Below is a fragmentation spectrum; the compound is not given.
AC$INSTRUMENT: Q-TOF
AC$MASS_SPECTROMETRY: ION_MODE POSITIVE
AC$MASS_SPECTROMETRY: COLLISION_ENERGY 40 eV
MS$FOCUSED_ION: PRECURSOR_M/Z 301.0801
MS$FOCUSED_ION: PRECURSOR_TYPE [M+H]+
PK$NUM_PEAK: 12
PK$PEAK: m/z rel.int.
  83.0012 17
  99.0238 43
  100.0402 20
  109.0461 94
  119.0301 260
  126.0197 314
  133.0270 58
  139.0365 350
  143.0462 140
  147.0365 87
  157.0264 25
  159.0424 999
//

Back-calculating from [M+H]+, 301.0801 - 1.0073 yields a neutral mass of 300.0728 Da.
Accurate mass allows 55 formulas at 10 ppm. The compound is C13H11F3N2O3 (+2.2 ppm, 8 rings plus double bonds).
Interpreting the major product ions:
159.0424 C8H6F3+, loss of C5H6N2O3
143.0462 C5H7N2O3+, loss of C8H5F3
133.0270 C6H4F3+, loss of C7H8N2O3
126.0197 C5H4NO3+, loss of C8H8F3N
Each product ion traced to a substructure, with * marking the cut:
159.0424 *C(C)c1cc(F)c(F)c(F)c1
143.0462 *NC(=O)c1cc(OC)no1
133.0270 *c1cc(F)c(F)c(F)c1
126.0197 *C(=O)c1cc(OC)no1
Taken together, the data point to COc1cc(C(=O)NC(C)c2cc(F)c(F)c(F)c2)on1 (C13H11F3N2O3).
